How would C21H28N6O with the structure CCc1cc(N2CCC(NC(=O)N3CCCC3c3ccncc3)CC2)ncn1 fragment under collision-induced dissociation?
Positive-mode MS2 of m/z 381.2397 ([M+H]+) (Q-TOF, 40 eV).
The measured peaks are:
Tall (over 30%): m/z 233.1406 [C12H17N4O+]
Medium (5 to 30%): m/z 190.1349 [C11H16N3+] / 132.0819 [C9H10N+] / 130.0658 [C9H8N+]
Short (up to 5%): m/z 381.2407 [C21H29N6O+] / 175.0877 [C10H11N2O+] / 136.0878 [C7H10N3+]
